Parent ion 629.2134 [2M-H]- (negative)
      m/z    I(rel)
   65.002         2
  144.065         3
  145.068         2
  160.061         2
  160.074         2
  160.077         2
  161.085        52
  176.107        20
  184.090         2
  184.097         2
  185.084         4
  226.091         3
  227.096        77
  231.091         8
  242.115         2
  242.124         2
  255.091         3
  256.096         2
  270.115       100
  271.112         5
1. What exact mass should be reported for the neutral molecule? 315.1107
2. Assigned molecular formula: C17H17NO5
3. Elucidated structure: COc1ccc2c(c1)CCCCN2C(=O)c1cc(C(=O)O)co1
4. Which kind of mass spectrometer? Bruker timsTOF Pro 2
5. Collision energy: 60 eV
6. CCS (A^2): 236.0
